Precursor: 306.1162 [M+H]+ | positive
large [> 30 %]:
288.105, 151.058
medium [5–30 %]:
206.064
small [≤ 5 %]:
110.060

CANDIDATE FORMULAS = C16H19NO3S (+1.2 ppm), C14H21F2NS2 (+1.9 ppm), C11H14F3N5O2 (-3.4 ppm); 17 CHNOPSFCl formulas within 5 ppm
FORMULA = C16H19NO3S
SMILES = O=C(NCC(O)c1ccoc1)C1(c2cccs2)CCCC1
INSTRUMENT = Orbitrap ID-X
COLLISION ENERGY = NCE 15%
